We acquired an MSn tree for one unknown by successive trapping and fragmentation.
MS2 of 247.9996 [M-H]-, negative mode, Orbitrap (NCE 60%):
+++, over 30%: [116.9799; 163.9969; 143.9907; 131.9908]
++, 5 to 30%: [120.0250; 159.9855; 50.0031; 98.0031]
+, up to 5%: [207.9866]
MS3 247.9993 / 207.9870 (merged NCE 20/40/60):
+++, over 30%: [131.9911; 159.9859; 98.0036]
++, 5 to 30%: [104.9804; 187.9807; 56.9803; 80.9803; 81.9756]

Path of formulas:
C9H5F3NO2S-, minus F2H2 gives C9H3FNO2S-
FORMULA: C9H6F3NO2S
NAME: 4-(2,2,2-trifluoroethyl)-4H-thieno[3,2-b]pyrrole-5-carboxylic acid
SMILES: O=C(O)c1cc2sccc2n1CC(F)(F)F
